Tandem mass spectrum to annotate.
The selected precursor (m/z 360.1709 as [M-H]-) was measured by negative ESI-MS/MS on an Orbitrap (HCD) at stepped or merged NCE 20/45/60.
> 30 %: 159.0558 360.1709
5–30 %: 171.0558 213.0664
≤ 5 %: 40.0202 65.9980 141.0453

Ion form [M-H]-; neutral M computed as 360.1709 + 1.0073 = 361.1782.
Of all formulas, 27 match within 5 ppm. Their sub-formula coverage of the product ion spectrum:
C12H21F2N9O2 -1.2 ppm, 87%
C17H23F4N3O +1.2 ppm, 87%
C15H20FN9O +1.9 ppm, 92%
C22H23N3O2 -2.4 ppm, 97%
Assigned: C22H23N3O2; ppm error -2.4; rings + double bonds 13.
Fragment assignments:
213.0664 C12H9N2O2-, loss of C10H13N
171.0558 C10H7N2O-, loss of C12H15NO
159.0558 C9H7N2O-, loss of C13H15NO
The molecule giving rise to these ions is c12ccccc1CN(C(=O)CCCc1nc3ccccc3c(=O)[nH]1)CC2C (C22H23N3O2).
